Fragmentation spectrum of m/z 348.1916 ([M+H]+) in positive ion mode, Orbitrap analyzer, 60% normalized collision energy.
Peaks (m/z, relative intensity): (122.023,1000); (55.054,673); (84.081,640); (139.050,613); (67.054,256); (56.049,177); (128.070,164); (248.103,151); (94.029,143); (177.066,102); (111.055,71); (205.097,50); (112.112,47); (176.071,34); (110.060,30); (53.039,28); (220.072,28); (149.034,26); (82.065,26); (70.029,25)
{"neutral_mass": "347.1845", "formula": "C18H25N3O4", "smiles": "C1(NC(=O)c2ccnc(OCC3CC3)c2)CCN(C(=O)OCC)CC1"}
